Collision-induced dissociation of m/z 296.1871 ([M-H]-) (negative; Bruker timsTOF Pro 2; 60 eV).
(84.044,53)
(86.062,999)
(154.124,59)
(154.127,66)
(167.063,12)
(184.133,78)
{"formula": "C16H27NO4", "smiles": "CC(C)(CC1CCOCC1)C(=O)N1CCCC(C(=O)O)C1"}
